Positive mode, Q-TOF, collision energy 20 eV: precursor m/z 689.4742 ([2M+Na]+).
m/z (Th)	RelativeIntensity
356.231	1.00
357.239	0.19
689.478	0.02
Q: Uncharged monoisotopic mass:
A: 333.2416
Q: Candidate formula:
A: C19H31N3O2
Q: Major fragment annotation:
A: 356.231 C19H31N3NaO2+
